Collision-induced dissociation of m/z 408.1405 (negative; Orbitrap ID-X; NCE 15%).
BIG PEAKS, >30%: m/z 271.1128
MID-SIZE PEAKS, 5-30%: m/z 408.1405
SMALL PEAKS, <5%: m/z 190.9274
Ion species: [M-H]-
Give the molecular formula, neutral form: C24H21F2NO3
Into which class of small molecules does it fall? Lactams / Beta lactams
Inferred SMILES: Oc1ccc(C2C(CCC(O)c3ccc(F)cc3)C(=O)N2c2ccc(F)cc2)cc1
So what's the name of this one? Ezetimibe
